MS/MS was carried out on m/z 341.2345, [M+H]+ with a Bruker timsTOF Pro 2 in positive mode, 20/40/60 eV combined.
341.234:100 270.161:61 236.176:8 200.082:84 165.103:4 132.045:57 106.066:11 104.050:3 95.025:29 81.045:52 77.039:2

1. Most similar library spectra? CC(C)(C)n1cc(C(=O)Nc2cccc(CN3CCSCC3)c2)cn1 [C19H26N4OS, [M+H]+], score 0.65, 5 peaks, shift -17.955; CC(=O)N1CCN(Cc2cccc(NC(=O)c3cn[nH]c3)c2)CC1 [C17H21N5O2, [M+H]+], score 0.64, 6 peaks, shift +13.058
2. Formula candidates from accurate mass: C20H28N4O (+2.7 ppm), C19H33ClN2O (-2.7 ppm), C16H33FO6 (+3.3 ppm), C15H34FN2O3P (-5.5 ppm); 20 CHNOPSFCl formulas within 10 ppm
3. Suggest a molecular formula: C20H28N4O
4. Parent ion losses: C4H9N (pyrrolidine) to 270.161
5. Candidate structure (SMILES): N(C(=O)c1ccn(C(CC)CC)n1)c1ccccc1CN1CCCC1
